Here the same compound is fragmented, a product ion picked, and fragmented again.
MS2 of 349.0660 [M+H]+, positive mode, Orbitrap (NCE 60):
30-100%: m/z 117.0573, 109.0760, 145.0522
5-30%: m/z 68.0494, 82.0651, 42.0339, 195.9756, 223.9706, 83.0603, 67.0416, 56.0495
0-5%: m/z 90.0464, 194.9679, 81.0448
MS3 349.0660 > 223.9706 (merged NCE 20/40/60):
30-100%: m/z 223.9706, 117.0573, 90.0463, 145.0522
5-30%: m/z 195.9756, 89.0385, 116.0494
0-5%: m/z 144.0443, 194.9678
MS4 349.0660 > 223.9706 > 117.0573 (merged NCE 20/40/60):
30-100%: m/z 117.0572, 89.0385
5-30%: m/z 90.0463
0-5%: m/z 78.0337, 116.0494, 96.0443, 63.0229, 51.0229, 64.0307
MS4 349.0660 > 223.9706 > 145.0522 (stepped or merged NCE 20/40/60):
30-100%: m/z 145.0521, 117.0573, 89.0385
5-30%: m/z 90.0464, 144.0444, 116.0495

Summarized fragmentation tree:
C15H18BrN4O+ -(C6H11N3)-> C9H7BrNO+ -(CBrO)-> C8H7N+
C15H18BrN4O+ -(C6H11N3)-> C9H7BrNO+ -(Br)-> C9H7NO+
formula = C15H17BrN4O
smiles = Cn1cc(CCNC(=O)c2cc(Br)cnc2C2CC2)cn1
name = 5-bromo-2-cyclopropyl-N-[2-(1-methyl-1H-pyrazol-4-yl)ethyl]pyridine-3-carboxamide
